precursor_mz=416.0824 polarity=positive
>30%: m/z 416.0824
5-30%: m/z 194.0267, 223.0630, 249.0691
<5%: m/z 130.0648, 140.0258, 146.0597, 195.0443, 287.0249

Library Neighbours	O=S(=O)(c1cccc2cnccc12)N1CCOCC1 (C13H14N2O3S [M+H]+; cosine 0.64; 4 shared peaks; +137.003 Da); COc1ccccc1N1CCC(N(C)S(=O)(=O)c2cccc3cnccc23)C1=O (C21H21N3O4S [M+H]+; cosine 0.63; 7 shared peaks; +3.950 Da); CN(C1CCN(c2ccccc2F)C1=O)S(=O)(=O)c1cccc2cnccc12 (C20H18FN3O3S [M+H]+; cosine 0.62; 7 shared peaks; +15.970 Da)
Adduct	[M+H]+
Formula	C20H18ClN3O3S
Smiles	c1cncc2cccc(S(=O)(=O)N(C)C3CCN(c4ccccc4Cl)C3=O)c12
Instrument	Orbitrap ID-X
Collision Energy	NCE 20%
